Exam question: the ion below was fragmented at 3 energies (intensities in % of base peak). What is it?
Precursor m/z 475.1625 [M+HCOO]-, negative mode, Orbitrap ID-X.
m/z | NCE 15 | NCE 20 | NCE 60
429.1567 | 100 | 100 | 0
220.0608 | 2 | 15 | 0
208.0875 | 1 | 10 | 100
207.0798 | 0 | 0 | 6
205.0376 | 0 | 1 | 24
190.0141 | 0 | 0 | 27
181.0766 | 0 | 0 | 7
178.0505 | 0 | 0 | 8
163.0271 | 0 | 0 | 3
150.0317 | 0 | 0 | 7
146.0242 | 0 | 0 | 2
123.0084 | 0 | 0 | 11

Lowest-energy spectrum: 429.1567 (C24H21N4O4-) on top. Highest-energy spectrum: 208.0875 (C13H10N3-) on top.
1. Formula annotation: C24H22N4O4
2. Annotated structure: N(CC(=O)Nc1ccc(-n2cnc3ccccc32)cc1)C(=O)c1ccc(OC)c(OC)c1
